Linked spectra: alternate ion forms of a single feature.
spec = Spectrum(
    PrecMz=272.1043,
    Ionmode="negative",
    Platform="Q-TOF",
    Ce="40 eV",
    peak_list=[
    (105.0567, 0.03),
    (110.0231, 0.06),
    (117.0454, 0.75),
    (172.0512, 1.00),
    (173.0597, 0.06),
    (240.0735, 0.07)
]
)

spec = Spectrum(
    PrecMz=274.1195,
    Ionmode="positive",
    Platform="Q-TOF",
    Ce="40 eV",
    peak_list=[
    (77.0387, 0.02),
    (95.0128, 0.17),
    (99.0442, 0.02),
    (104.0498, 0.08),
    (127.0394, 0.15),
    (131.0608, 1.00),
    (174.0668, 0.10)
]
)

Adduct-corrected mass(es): 273.1116 from 272.1043 as [M-H]-, 273.1122 from 274.1195 as [M+H]+.
Formula	C14H15N3O3
Fragments	from the [M+H]+ precursor, 174.0668 C9H8N3O+; 131.0608 C8H7N2+; 127.0394 C6H7O3+; 95.0128 C5H3O2+
Smiles	COC(=O)C1(C(=O)NCc2nc3ccccc3[nH]2)CC1
Name	methyl 1-{[(1H-1,3-benzodiazol-2-yl)methyl]carbamoyl}cyclopropane-1-carboxylate
